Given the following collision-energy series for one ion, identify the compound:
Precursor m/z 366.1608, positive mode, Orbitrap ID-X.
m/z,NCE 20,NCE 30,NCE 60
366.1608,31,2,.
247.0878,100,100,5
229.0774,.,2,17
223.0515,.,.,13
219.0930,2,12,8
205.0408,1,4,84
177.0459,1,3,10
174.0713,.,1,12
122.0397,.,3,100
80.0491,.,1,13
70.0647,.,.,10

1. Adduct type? [M+H]+
2. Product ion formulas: 247.0878 C13H12FN2O2+; 229.0774 C13H10FN2O+; 219.0930 C12H12FN2O+; 205.0408 C10H6FN2O2+
3. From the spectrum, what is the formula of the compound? C21H20FN3O2
4. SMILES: CCCOc1cn(-c2ccc(F)cc2)nc1C(=O)N1CCc2ccccc21
